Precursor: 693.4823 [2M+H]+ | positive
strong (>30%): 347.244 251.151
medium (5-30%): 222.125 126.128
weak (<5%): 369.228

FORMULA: C19H30N4O2
FRAGMENTS: 347.244 C19H31N4O2+, 251.151 C12H19N4O2+, 222.125 C11H16N3O2+, 126.128 C8H16N+
RDBE: 7
SMILES: Cc1[nH]ncc1CCCNC(=O)C1CC(=O)N(C2CCC(C)CC2)C1
INSTRUMENT: Bruker timsTOF Pro 2
COLLISION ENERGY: 20/40/60 eV combined
CCS: 264.5
